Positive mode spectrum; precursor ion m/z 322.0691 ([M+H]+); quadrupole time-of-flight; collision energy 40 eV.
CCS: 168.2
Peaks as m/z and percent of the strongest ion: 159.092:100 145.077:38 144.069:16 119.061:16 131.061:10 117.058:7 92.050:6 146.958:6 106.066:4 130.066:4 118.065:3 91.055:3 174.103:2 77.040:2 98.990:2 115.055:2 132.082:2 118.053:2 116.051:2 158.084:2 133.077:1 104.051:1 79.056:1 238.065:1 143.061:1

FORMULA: C14H15N3O2S2
SMILES: Cn1nc(CCNS(=O)(=O)c2cccs2)c2ccccc21
